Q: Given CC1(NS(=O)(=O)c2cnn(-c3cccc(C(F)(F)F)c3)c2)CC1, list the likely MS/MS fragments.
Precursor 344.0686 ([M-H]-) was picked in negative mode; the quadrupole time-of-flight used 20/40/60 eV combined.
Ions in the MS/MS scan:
• 144.0251 <4>
• 145.0268 <4> "C7H4F3-"
• 160.0380 <28>
• 164.0321 <3>
• 169.0210 <14> "C10H2FN2-"
• 183.0274 <7>
• 184.0380 <20>
• 189.0265 <8> "C10H3F2N2-"
• 198.0480 <4>
• 209.0335 <97> "C10H4F3N2-"
• 211.0490 <72> "C10H6F3N2-"
• 212.0569 <5>
• 224.0581 <6>
• 238.0731 <3>
• 253.0968 <5>
• 317.0589 <15> "C13H12F3N2O2S-"
• 344.0687 <100> "C14H13F3N3O2S-"
Ion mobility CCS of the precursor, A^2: 178.1
